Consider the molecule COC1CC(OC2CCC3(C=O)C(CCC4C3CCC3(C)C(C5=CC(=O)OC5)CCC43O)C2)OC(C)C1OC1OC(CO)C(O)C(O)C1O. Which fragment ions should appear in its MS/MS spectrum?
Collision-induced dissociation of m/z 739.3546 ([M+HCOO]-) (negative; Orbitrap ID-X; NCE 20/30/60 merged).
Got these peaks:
# dominant (> 30 %)
161.045; 71.014; 101.024; 113.024; 73.029
# intermediate (5–30 %)
85.029; 531.298; 159.030; 99.009; 83.050; 59.013; 143.035
